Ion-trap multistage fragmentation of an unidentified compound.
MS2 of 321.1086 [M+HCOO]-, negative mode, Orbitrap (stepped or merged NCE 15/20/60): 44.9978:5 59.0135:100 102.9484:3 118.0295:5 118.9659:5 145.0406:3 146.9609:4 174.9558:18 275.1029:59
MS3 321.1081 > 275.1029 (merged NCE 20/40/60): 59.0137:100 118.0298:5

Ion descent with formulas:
C15H17N2O6- -(CH2O2)-> C14H15N2O4-
What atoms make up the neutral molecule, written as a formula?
C14H16N2O4
Can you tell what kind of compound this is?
1-benzopyrans
What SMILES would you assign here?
CC(=O)N(O)C1c2cc(C#N)ccc2OC(C)(C)C1O
